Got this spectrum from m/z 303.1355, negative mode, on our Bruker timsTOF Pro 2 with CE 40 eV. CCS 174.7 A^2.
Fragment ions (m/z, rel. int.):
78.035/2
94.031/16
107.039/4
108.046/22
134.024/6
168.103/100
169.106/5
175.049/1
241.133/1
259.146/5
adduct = [M-H]-
formula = C16H20N2O4
groups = carboxylic acid; amide; pyridine; pyrrolidine
smiles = O=C(O)C1CC2CCCCC2N1C(=O)Cn1ccccc1=O
